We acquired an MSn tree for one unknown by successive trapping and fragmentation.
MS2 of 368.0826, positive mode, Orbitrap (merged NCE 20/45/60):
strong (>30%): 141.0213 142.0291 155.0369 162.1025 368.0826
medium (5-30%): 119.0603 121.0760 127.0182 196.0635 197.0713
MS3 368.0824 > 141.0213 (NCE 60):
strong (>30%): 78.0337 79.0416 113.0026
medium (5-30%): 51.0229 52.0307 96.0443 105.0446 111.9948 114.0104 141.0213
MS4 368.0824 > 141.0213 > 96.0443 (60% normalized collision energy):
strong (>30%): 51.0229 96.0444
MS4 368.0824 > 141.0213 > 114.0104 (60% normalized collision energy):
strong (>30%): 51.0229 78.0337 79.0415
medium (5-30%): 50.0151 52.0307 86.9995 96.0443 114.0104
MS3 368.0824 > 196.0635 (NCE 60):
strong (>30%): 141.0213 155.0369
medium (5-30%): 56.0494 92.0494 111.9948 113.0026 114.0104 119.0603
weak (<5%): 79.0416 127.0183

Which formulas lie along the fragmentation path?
C16H19ClN3O3S+ -(C10H13NO3S)-> C6H6ClN2+ -(CHN)-> C5H5ClN+
C16H19ClN3O3S+ -(C7H8O3S)-> C9H11ClN3+
Question: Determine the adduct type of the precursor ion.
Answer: [M+H]+
Question: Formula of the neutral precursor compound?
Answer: C16H18ClN3O3S
Question: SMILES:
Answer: COc1ccc(S(=O)(=O)N2CCN(c3ccncc3Cl)CC2)cc1
